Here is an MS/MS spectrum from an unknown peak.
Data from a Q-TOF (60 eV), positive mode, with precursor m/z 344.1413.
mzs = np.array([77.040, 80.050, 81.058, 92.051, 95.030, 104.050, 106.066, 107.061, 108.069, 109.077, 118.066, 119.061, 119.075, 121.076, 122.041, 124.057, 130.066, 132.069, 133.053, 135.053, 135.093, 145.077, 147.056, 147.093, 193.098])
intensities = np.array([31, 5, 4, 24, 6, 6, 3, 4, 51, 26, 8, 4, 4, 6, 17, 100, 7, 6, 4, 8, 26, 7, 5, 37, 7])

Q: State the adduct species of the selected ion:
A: [M+H]+
Q: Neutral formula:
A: C18H18FN3O3
Q: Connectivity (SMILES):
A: O=C(CO)Nc1cccc(NC2CCN(c3ccccc3F)C2=O)c1
